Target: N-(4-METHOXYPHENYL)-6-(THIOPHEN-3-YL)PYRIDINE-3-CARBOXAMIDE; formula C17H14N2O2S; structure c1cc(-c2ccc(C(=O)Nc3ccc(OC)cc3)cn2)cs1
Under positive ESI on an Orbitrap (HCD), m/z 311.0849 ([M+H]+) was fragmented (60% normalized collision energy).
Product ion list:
161.029 : 1000
193.019 : 221
188.016 : 147
162.037 : 139
178.032 : 73
96.044 : 50
160.021 : 47
311.085 : 44
267.059 : 39
130.065 : 32
279.059 : 31
133.011 : 30
